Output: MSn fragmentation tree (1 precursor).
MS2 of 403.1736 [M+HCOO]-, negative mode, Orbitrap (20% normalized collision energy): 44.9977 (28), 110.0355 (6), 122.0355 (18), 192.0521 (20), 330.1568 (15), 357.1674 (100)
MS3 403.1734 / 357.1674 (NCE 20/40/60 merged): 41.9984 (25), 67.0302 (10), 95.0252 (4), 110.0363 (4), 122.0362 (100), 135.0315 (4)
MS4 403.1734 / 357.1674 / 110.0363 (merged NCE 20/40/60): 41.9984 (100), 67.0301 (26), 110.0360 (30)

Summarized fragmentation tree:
C18H23N6O5-, minus CH2O2 gives C17H21N6O3-
Molecular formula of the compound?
C17H22N6O3
Compound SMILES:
n1(CC(=O)NC2CC(=O)N(C3CCCCC3)C2)ncn2nccc2c1=O
Identify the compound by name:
N-(1-cyclohexyl-5-oxopyrrolidin-3-yl)-2-{4-oxo-4H,5H-pyrazolo[1,5-d][1,2,4]triazin-5-yl}acetamide
